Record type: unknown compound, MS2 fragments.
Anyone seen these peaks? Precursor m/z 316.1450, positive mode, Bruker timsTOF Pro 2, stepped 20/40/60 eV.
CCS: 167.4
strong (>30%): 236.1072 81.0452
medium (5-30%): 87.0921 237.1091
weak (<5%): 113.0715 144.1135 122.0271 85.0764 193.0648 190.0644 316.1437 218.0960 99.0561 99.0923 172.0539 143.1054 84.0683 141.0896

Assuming [M+H]+, subtracting the adduct gives 316.1450 - 1.0073 = 315.1377 Da for the neutral.
Mass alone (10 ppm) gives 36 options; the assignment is C12H21N5O3S, error +3.8 ppm, RDBE 5.
Main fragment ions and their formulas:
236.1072 C8H18N3O3S+, loss of C4H4N2
144.1135 C6H14N3O+, loss of C6H8N2O2S
122.0271 C3H8NO2S+, loss of C9H14N4O
113.0715 C5H9N2O+, loss of C7H13N3O2S
87.0921 C4H11N2+, loss of C8H11N3O3S
81.0452 C4H5N2+, loss of C8H17N3O3S
The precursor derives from N-(2-oxo-2-{4-[(1H-pyrazol-4-yl)methyl]piperazin-1-yl}ethyl)ethane-1-sulfonamide (C12H21N5O3S), SMILES CCS(=O)(=O)NCC(=O)N1CCN(Cc2cn[nH]c2)CC1.
